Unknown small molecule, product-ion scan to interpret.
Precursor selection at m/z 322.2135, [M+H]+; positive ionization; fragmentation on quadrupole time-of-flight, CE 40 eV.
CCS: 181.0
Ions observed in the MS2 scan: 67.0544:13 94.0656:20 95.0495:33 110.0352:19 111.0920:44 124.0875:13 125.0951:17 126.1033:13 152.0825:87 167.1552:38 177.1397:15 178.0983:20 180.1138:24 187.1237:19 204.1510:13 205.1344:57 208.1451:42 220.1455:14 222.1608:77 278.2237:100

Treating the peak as [M+H]+ leaves a neutral of 322.2135 - 1.0073 = 321.2062 Da.
Of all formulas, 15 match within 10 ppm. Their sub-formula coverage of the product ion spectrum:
C17H27N3O3 +3.1 ppm, 100%
C11H28N7O2P +6.3 ppm, 69%
C10H24FN9O2 +7.9 ppm, 78%
Assigned: C17H27N3O3; ppm error +3.1; rings + double bonds 6.
Main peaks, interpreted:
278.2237 C16H28N3O+, loss of carbon dioxide (CO2)
222.1608 C12H20N3O+, loss of C5H8O2
208.1451 C11H18N3O+, loss of C6H10O2
205.1344 C12H17N2O+, loss of C5H11NO2
167.1552 C10H19N2+, loss of C7H9NO3
152.0825 C7H10N3O+, loss of C10H18O2
111.0920 C6H11N2+, loss of C11H17NO3
Annotation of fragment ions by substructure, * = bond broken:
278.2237 *C1(C(=O)Nc2cnn(CC(C)C)c2C(C)C)CCCC1
222.1608 *n1ncc(NC(=O)C2(*)CCCC2)c1C(C)C
208.1451 *C(=O)Nc1cnn(CC(C)C)c1C(C)C
167.1552 *c1cnn(CC(C)C)c1C(C)C
Final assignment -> 1-{[1-(2-methylpropyl)-5-(propan-2-yl)-1H-pyrazol-4-yl]carbamoyl}cyclopentane-1-carboxylic acid, C17H27N3O3, CC(C)Cn1ncc(NC(=O)C2(C(=O)O)CCCC2)c1C(C)C
